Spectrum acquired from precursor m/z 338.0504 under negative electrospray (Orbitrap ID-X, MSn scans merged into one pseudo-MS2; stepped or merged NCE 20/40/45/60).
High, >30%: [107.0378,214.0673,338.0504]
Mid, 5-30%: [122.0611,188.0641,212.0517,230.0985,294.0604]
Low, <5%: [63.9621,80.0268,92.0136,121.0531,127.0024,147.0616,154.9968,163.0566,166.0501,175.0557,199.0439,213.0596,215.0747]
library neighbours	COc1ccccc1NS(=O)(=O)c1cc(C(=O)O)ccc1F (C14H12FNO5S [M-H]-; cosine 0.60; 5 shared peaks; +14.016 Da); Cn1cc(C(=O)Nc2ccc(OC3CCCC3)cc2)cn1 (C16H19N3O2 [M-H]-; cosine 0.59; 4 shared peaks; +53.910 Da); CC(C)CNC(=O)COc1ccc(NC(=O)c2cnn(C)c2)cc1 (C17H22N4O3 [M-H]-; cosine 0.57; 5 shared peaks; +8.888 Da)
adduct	[M-H]-
neutral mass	339.0577
formula	C15H14FNO5S
precursor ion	C15H13FNO5S-
rdbe	9
groups	carboxylic acid; methoxy; aniline nitrogen; sulfonamide; benzene ring; aryl fluoride
smiles	COc1cc(NS(=O)(=O)c2cc(F)ccc2C)ccc1C(=O)O
